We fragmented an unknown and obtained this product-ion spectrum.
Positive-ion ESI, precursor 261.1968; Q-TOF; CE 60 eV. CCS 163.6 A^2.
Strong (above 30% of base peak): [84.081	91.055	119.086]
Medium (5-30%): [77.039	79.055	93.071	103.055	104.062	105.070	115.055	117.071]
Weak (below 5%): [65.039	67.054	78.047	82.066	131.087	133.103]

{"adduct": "[M+H]+", "formula": "C16H24N2O", "smiles": "C1NCCCC1NC(=O)CCc1ccc(C)cc1C"}
